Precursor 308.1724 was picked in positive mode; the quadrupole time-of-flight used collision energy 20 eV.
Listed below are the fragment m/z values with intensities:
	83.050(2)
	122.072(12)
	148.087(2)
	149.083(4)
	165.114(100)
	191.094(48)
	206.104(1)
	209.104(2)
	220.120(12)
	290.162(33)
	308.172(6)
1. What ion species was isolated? [M+H]+
2. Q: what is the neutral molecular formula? C14H21N5O3
3. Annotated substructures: carboxylic acid; aniline nitrogen; urea; piperazine; pyrimidine
4. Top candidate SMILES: CCC(CNC(=O)N1CCN(c2ncccn2)CC1)C(=O)O
